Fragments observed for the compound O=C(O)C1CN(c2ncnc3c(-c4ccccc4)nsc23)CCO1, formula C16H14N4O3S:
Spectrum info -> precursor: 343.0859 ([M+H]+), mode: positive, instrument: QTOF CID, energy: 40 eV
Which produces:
<peaks>
> m=152.0280 i=0.05
> m=202.0437 i=0.09
> m=214.0439 i=0.12
> m=228.0595 i=0.15
> m=241.0547 i=0.24
> m=242.0624 i=0.19
> m=244.0546 i=0.05
> m=246.0708 i=0.12
> m=254.0386 i=0.07
> m=255.0710 i=0.14
> m=256.0538 i=0.08
> m=271.0654 i=0.10
> m=286.0889 i=0.05
> m=297.0809 i=0.04
> m=315.0918 i=0.38
> m=343.0866 i=1.00
</peaks>
Collision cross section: 176.8
